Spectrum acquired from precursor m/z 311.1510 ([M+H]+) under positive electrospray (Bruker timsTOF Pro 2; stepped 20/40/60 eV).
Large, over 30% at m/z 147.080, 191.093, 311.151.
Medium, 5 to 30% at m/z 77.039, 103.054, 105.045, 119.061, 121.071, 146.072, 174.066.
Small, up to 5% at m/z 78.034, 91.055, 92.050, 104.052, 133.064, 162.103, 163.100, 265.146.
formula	C17H18N4O2
fragments	265.146 C16H17N4+; 191.093 C9H11N4O+; 174.066 C9H8N3O+; 146.072 C8H8N3+; 133.064 C9H9O+; 104.052 C7H6N+; 103.054 C8H7+; 77.039 C6H5+
diagnostic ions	91.055 = benzyl/tropylium, 77.039 = phenyl
groups	amide; alcohol; benzene ring; pyridine; pyrazole
smiles	Cc1cc(C(=O)NC(CO)c2ccccc2)c2cnn(C)c2n1
